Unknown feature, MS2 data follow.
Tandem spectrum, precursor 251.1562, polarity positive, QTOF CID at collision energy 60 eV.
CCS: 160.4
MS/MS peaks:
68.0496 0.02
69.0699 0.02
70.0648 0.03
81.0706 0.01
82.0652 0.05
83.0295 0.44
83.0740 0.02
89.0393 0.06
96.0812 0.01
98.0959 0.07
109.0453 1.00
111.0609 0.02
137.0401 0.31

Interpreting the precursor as [M+H]+ gives M = 251.1562 - 1.0073, i.e. 250.1489 Da.
My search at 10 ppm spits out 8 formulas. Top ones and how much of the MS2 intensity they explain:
C14H19FN2O +3.1 ppm, 100%
C17H18N2 +7.7 ppm, 29%
C7H16F2N8 +9.3 ppm, 49%
The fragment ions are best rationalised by C14H19FN2O (delta +3.1 ppm, RDBE 6).
Diagnostic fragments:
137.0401 C8H6FO+, loss of C6H14N2
109.0453 C7H6F+, loss of C7H14N2O; fluorobenzyl
98.0959 C6H12N+, loss of C8H8FNO
82.0652 C5H8N+, loss of C9H12FNO
70.0648 C4H8N+, loss of C10H12FNO
Explained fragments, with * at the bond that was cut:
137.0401 *C(=O)c1cc(C)ccc1F
109.0453 *c1cc(C)ccc1F
98.0959 *C1CCNCC1C
82.0652 *C1CCNCC1*
Identity: 2-fluoro-5-methyl-N-(3-methylpiperidin-4-yl)benzamide, C14H19FN2O, structure Cc1ccc(F)c(C(=O)NC2CCNCC2C)c1.
